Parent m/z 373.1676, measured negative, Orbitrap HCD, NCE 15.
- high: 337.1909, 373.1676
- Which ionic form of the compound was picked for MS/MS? [M+Cl]-
- Molecular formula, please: C21H26N2O2
- DBE: 10
- Record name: N,N'-bis(3,4-dimethylphenyl)pentanediamide
- Suggested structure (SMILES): Cc1ccc(NC(=O)CCCC(=O)Nc2ccc(C)c(C)c2)cc1C
